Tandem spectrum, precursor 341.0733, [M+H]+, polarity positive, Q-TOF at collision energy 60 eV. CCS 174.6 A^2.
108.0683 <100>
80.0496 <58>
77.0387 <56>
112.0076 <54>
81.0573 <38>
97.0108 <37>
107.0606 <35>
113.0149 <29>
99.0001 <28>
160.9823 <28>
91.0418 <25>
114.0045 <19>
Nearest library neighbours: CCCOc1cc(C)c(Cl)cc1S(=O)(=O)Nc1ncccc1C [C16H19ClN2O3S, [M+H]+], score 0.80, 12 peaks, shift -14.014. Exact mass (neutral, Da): 340.0648. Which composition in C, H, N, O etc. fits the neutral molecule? C15H17ClN2O3S. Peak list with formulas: 160.9823 C6H6ClOS+, 113.0149 C6H6Cl+, 108.0683 C6H8N2+, 107.0606 C6H7N2+, 91.0418 C6H5N+, 80.0496 C5H6N+, 77.0387 C6H5+. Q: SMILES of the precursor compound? N(c1ncccc1C)S(=O)(=O)c1cc(Cl)c(C)cc1OCC.
